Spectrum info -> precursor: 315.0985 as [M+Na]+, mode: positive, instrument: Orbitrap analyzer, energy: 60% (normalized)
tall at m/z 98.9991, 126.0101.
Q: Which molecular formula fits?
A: C11H20N2O5S
Q: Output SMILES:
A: N1(C(=O)C2COCCO2)CCN(S(=O)(=O)CC)CC1
